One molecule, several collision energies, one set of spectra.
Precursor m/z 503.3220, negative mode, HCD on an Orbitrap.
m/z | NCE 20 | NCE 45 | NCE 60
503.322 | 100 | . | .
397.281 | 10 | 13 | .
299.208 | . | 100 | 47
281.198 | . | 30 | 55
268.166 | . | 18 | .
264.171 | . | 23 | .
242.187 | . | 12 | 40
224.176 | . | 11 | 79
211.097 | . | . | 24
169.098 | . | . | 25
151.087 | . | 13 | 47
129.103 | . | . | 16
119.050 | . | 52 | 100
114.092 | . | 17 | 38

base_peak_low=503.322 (C27H43N4O5-); base_peak_high=119.050 (C8H7O-)
1. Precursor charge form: [M-H]-
2. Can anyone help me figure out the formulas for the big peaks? 397.281 C20H37N4O4-; 299.208 C14H27N4O3-; 281.198 C14H25N4O2-; 268.166 C13H22N3O3-; 264.171 C14H22N3O2-; 242.187 C12H24N3O2-; 224.176 C12H22N3O-; 169.098 C8H13N2O2-
3. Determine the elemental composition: C27H44N4O5
4. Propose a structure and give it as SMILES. CCCCCC(=O)NC(Cc1ccc(O)cc1)C(=O)NC(C(=O)NCCCCCC(N)=O)C(C)CC
5. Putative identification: dihexa
